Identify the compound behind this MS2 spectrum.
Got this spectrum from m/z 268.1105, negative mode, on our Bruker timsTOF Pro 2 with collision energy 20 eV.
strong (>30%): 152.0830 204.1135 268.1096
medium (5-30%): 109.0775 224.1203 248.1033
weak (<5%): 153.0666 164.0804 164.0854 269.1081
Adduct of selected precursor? [M-H]-. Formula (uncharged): C12H16FN3O3. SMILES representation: C1N(C(=O)c2cnn(CCC)c2)CCC1(F)C(=O)O. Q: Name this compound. 3-fluoro-1-(1-propyl-1H-pyrazole-4-carbonyl)pyrrolidine-3-carboxylic acid.
